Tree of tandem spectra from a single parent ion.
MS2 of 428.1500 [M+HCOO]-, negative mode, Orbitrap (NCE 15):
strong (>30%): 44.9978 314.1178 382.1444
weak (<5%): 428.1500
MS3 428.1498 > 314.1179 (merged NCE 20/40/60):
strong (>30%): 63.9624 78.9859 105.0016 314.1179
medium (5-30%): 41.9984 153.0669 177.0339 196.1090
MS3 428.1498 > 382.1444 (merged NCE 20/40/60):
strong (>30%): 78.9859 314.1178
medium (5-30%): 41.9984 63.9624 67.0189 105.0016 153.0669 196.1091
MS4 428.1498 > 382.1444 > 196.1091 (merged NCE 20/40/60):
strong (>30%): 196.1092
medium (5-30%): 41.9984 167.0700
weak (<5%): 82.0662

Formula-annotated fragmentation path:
C18H26N3O7S- -(C5H6O3)-> C13H20N3O4S-
C18H26N3O7S- -(CH2O2)-> C17H24N3O5S- -(C8H10O3S)-> C9H14N3O2-
Formula: C17H25N3O5S
Smiles: O=C(NCCN1CCS(=O)(=O)CC1)C1CCCCN1C(=O)c1ccco1
